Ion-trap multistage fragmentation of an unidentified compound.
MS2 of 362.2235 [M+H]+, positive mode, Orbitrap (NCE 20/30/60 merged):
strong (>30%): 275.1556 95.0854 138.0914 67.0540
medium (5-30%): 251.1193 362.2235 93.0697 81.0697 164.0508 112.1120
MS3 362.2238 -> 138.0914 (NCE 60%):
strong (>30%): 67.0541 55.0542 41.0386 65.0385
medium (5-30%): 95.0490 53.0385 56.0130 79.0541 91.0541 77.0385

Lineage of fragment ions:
C20H29FN3O2+ -(C12H17FN2O)-> C8H12NO+
1. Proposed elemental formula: C20H28FN3O2
2. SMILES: O=C(NCC(c1ccccc1F)N1CCOCC1)N1CCC(C2CC2)C1
